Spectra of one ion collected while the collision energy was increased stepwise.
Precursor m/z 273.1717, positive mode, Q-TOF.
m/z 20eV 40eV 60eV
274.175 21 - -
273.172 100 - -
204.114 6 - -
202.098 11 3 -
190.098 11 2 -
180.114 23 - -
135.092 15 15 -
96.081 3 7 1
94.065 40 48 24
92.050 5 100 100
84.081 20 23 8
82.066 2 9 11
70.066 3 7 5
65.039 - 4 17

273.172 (C15H21N4O+) dominates at low energy and 92.050 (C6H6N+) at high energy.
Question: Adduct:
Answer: [M+H]+
Question: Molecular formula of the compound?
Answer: C15H20N4O
Question: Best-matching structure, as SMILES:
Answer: c1cncc(CN(Cc2ccon2)CC2CCNC2)c1
